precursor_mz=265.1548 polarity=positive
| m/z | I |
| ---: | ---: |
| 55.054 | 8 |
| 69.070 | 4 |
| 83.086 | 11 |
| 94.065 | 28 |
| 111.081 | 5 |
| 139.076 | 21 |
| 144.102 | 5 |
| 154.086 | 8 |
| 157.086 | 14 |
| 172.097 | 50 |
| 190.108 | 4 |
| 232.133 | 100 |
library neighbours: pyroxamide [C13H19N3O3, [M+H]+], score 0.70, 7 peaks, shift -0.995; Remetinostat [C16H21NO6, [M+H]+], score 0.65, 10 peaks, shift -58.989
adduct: [M+H]+
candidate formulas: C14H20N2O3 (+0.5 ppm), C12H22F2N2S (+1.3 ppm), C9H21ClN6O (+3.7 ppm); 6 CHNOPSFCl formulas within 5 ppm
formula: C14H20N2O3
fragments: 232.133 C14H18NO2+; 172.097 C8H14NO3+; 157.086 C8H13O3+; 139.076 C8H11O2+; 94.065 C6H8N+
class: Benzenoids > Benzene and substituted derivatives
np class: Amino acids and Peptides; Small peptides
smiles: C(CCCCC(=O)Nc1ccccc1)CC(=O)NO
name: Vorinostat
reported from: Humicola fuscoatra
instrument: Orbitrap ID-X
collision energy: NCE 20
